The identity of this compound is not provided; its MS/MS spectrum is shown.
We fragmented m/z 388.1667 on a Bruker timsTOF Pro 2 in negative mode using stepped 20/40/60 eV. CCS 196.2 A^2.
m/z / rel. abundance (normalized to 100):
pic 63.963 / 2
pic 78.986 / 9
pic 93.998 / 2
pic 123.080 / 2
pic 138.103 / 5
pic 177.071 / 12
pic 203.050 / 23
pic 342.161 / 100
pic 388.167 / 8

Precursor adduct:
[M+HCOO]-
Which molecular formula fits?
C14H25N5O3S
What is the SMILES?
CC(C)c1nn(C)cc1NC(=O)NC1CCN(S(C)(=O)=O)CC1
